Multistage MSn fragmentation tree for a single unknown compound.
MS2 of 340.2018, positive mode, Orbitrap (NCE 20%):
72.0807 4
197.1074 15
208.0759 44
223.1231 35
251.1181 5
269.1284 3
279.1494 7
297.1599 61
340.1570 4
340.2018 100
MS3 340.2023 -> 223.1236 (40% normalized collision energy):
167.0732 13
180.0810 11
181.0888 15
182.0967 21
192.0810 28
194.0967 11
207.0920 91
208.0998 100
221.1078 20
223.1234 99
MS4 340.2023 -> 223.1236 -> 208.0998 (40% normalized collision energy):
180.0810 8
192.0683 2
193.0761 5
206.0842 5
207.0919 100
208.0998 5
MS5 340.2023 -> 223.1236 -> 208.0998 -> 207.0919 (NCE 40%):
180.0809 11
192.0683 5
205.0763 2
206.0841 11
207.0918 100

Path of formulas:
C20H26N3O2+ -(C5H11NO2)-> C15H15N2+ -(CH3)-> C14H12N2+ -(H)-> C14H11N2+
Adduct	[M+H]+
Formula	C20H25N3O2
Class	Alkaloids and derivatives > Ergoline and derivatives > Lysergic acids and derivatives
Smiles	CCC(CO)NC(=O)C1C=C2c3cccc4[nH]cc(c34)CC2N(C)C1
Name	methylergonovine
